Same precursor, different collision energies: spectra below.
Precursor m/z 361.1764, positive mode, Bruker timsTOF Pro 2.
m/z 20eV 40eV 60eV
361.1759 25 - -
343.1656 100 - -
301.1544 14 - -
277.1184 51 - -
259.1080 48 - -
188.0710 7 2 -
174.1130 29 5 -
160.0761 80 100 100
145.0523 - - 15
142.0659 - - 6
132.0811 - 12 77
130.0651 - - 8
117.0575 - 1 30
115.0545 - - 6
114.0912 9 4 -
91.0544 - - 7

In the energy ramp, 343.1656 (C19H23N2O4+) starts as the base peak and 160.0761 (C10H10NO+) ends as it.
Precursor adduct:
[M+H]+
For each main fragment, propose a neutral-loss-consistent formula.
343.1656 C19H23N2O4+; 301.1544 C17H21N2O3+; 277.1184 C14H17N2O4+; 259.1080 C14H15N2O3+; 174.1130 C8H16NO3+; 160.0761 C10H10NO+; 145.0523 C9H7NO+; 132.0811 C9H10N+
What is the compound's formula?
C19H24N2O5
Top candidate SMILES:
CN1C(=O)CC(C(=O)N(CCC(=O)O)C2CCOCC2)c2ccccc21
